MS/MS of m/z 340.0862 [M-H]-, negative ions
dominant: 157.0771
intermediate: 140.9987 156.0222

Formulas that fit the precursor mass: C18H16ClN3O2 (+1.1 ppm), C13H21F2NO3S2 (+1.1 ppm), C10H17ClF5N3O2 (+1.6 ppm), C17H16N3O3P (+1.6 ppm); 40 CHNOPSFCl formulas within 5 ppm. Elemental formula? C18H16ClN3O2. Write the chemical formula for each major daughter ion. 157.0771 C10H9N2-, 156.0222 C7H7ClNO-. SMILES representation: COc1ccc(Cl)cc1NC(=O)Nc1cc(C)nc2ccccc12. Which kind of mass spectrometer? Orbitrap ID-X. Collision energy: NCE 20%.
